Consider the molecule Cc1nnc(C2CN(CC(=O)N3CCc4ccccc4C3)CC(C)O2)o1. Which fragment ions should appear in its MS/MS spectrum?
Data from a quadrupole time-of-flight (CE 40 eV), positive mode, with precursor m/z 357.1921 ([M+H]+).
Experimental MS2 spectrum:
          Peak m/z Relative intensity
-------------------------------------
           70.0650               0.03
          111.0559               0.39
          112.0762               0.96
          132.0818               0.03
          134.0973               0.05
          140.0712               0.04
          155.0814               0.03
          196.1085               1.00
